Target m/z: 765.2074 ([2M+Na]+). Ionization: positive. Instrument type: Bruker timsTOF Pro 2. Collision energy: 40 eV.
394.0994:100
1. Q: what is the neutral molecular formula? C16H16F3N3O4
